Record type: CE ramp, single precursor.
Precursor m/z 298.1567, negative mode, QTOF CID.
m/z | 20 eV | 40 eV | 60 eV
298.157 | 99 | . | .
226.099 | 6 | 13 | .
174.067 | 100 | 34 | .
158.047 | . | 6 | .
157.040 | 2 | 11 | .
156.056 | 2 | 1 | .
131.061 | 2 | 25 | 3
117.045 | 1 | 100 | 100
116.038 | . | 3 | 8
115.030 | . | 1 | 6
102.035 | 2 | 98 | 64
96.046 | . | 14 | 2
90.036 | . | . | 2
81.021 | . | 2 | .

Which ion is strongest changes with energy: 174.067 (C9H8N3O-) at the low end, 117.045 (C7H5N2-) at the high end.
{"adduct": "[M-H]-", "fragments": "226.099 C13H12N3O-, 174.067 C9H8N3O-, 157.040 C9H5N2O-, 131.061 C8H7N2-, 117.045 C7H5N2-, 102.035 C7H4N-, 96.046 C5H6NO-", "formula": "C17H21N3O2", "smiles": "C=CCC1(NC(=O)CNc2ccc(C#N)cc2)CCOCC1"}
